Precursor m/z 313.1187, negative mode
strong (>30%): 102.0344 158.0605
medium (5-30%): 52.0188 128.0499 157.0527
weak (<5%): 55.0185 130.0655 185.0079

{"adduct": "[M-H]-", "candidate_formulas": "C12H19ClN6O2 (+0.6 ppm), C17H18N2O4 (-2.2 ppm), C10H15FN8O3 (+2.7 ppm), C10H24ClN4O3P (-4.7 ppm); 23 CHNOPSFCl formulas within 5 ppm", "formula": "C17H18N2O4", "fragments": "158.0605 C10H8NO-, 157.0527 C10H7NO-, 128.0499 C9H6N-", "smiles": "C(=O)(O)C1CCCN(C(=O)c2cc(=O)c3ccccc3n2C)C1", "instrument": "Orbitrap ID-X", "collision_energy": "60% (normalized)"}
